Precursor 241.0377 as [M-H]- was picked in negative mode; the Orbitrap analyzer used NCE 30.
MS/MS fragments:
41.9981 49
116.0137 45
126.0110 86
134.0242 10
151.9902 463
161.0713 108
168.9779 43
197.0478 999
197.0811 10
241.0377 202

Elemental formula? C10H11ClN2O3
Structure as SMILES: CN(C)C(=O)Nc1ccc(C(=O)O)c(Cl)c1
